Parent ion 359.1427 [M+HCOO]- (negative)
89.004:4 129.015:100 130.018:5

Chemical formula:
C15H20F2N2O3
Write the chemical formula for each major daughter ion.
129.015 C6H3F2O-, 89.004 C6HO-
Give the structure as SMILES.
CC(NC(=O)NCCOc1ccc(F)c(F)c1)C1CCCO1
Name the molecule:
1-[2-(3,4-difluorophenoxy)ethyl]-3-[1-(oxolan-2-yl)ethyl]urea
MS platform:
Bruker timsTOF Pro 2
Which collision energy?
60 eV
CCS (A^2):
186.1
